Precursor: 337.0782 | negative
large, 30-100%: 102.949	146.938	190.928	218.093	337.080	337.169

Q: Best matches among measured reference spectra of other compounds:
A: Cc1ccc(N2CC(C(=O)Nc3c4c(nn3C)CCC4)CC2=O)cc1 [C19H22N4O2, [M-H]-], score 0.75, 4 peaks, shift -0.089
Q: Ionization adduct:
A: [M+Cl]-
Q: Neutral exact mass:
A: 302.1089
Q: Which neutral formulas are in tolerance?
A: C16H18N2O2S (-0.3 ppm), C14H20FO4P (+1.6 ppm), C24H14 (-2.5 ppm), C11H19ClN6S (+2.5 ppm), C9H21ClFN4O2P (+4.4 ppm); 25 CHNOPSFCl formulas within 5 ppm
Q: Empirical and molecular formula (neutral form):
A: C16H18N2O2S
Q: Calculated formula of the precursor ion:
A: C16H18ClN2O2S-
Q: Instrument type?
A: Orbitrap ID-X
Q: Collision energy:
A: merged NCE 15/20/60
